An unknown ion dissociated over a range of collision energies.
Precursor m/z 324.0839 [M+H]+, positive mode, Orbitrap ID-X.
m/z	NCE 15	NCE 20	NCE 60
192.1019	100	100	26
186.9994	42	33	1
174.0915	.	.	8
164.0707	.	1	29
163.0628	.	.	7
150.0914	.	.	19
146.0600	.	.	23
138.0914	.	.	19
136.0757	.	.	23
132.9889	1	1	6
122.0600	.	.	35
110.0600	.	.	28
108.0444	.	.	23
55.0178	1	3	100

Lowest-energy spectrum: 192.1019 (C11H14NO2+) on top. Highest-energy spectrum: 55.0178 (C3H3O+) on top.
fragments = 192.1019 C11H14NO2+; 186.9994 C6H7N2OS2+; 164.0707 C9H10NO2+; 150.0914 C9H12NO+; 146.0600 C9H8NO+; 138.0914 C8H12NO+; 136.0757 C8H10NO+; 122.0600 C7H8NO+
formula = C14H17N3O2S2
smiles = CCOc1ccc(NC(=O)CCSc2nnc(C)s2)cc1
